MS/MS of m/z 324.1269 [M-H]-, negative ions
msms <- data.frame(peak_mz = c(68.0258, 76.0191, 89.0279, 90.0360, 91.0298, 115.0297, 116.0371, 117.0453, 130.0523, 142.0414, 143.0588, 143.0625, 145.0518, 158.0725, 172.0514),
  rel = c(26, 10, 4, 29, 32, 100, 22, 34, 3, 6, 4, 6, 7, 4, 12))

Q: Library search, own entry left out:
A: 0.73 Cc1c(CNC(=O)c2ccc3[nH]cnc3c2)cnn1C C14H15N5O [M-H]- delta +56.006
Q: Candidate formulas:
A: C17H16FN5O (+0.9 ppm), C11H21ClFN5O3 (+7.6 ppm), C10H21FN5O4P (+8.2 ppm), C11H20F5NO4 (+9.0 ppm); 40 CHNOPSFCl formulas within 10 ppm
Q: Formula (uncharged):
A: C17H16FN5O
Q: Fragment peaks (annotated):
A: 117.0453 C7H5N2-; 115.0297 C7H3N2-; 91.0298 C5H3N2-; 76.0191 C5H2N-; 68.0258 C2H2N3-
Q: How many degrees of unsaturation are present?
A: 12
Q: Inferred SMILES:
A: O=C(NCCCc1cccc(F)c1)c1cncc(-n2ccnn2)c1
Q: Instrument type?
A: Bruker timsTOF Pro 2
Q: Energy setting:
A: 60 eV
Q: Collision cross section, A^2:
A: 185.0
